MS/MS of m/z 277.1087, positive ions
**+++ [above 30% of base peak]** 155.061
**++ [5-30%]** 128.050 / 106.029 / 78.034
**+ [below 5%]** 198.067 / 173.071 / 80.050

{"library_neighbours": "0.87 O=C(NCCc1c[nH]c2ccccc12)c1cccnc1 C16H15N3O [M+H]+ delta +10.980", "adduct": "[M+H]+", "candidate_formulas": "C16H12N4O (+1.1 ppm), C12H17FO6 (+1.8 ppm), C9H18F2O7 (-2.3 ppm), C13H13FN4O2 (-3.0 ppm), C11H12F4N4 (+5.8 ppm); 28 CHNOPSFCl formulas within 10 ppm", "formula": "C16H12N4O", "smiles": "O=C(Nc1ccc(-c2ccccn2)cn1)c1cccnc1", "instrument": "Bruker timsTOF Pro 2", "collision_energy": "40 eV", "ccs": "165.8"}
